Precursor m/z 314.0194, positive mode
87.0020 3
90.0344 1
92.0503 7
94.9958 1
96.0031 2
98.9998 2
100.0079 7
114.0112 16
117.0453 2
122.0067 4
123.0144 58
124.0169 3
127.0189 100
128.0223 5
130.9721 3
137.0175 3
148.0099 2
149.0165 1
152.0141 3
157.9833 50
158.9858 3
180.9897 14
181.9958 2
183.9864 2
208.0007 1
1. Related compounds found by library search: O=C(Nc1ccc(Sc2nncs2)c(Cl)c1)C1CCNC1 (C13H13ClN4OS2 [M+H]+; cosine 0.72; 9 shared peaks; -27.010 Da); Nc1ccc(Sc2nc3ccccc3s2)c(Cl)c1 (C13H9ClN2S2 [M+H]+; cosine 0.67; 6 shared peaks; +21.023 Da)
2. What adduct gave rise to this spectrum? [M+H]+
3. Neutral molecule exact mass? 313.0110
4. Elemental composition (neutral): C12H12ClN3OS2
5. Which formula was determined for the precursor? C12H13ClN3OS2+
6. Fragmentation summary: 157.9833 C6H5ClNS+, 123.0144 C6H5NS+, 92.0503 C6H6N+
7. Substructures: amide; benzene ring; aryl chloride
8. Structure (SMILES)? CC(C)C(=O)Nc1ccc(Sc2nncs2)c(Cl)c1
9. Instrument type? Bruker timsTOF Pro 2
10. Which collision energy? 60 eV
11. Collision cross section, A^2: 173.4
